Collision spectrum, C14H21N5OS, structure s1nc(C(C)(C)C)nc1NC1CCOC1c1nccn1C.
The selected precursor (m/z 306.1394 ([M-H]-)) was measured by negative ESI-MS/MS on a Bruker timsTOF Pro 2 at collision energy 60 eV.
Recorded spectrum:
strong (>30%): 81.0461 [C4H5N2-]
medium (5-30%): 65.0148 [C3HN2-] 79.0306 [C4H3N2-] 111.0575 [C5H7N2O-]
weak (<5%): 135.0667 191.0906
Ion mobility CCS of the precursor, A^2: 174.9
